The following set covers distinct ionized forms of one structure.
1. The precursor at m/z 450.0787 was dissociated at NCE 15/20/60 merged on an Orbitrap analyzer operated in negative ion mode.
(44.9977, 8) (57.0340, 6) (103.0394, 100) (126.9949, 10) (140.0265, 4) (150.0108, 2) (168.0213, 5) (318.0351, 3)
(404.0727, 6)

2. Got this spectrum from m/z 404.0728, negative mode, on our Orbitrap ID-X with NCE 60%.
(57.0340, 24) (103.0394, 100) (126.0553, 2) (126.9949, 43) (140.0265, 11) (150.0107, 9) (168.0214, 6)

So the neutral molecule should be 405.0805 from 450.0787 as [M+HCOO]-, 405.0801 from 404.0728 as [M-H]-.
{"formula": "C20H20ClNO4S", "fragments": "from the [M+HCOO]- precursor, 404.0727 C20H19ClNO4S-; 126.9949 C6H4ClO-; 57.0340 C3H5O-", "smiles": "CC(C)(Oc1ccc(Cl)cc1)C(=O)NCC(O)c1ccc(-c2ccsc2)o1"}
